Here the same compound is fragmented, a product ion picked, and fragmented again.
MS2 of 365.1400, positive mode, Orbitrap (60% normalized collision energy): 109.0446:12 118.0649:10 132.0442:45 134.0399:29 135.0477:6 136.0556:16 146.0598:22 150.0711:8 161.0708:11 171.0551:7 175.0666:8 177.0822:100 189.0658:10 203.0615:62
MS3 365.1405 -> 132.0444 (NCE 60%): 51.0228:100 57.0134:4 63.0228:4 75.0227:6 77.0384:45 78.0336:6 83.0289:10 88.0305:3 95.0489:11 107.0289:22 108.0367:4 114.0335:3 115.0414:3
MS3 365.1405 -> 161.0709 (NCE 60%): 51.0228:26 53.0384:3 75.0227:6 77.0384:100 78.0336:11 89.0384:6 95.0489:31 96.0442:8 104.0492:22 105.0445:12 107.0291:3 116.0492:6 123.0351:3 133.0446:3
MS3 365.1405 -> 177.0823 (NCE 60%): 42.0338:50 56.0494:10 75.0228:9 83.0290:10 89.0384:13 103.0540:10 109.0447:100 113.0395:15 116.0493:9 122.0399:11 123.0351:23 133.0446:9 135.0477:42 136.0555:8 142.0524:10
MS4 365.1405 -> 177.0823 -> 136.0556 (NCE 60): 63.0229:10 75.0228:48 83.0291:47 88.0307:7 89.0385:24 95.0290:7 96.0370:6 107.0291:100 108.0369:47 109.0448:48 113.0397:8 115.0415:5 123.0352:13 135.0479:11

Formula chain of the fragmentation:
C20H18FN4O2+ -(C12H12FN3O)-> C8H6NO+
C20H18FN4O2+ -(C11H9FN2O)-> C9H9N2O+
C20H18FN4O2+ -(C10H8N2O2)-> C10H10FN2+ -(C2H3N)-> C8H7FN+
1. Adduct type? [M+H]+
2. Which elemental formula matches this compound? C20H17FN4O2
3. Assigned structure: Cn1nc(-c2ccc(F)cc2)cc1C(=O)Nc1ccc2c(c1)C(=O)NCC2
